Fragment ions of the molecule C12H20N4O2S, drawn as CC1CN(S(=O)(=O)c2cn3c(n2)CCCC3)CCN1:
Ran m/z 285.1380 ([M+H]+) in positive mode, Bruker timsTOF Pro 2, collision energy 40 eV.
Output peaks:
HIGH (above 30% of base peak): 123.093
MID (5-30%): 285.139, 187.055, 185.039, 169.044, 137.071, 122.085, 121.077, 99.093, 85.077, 82.066, 81.046
LOW (below 5%): 228.081, 221.177, 164.119, 109.077, 97.077, 84.069, 82.053, 70.066
Collision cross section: 165.6
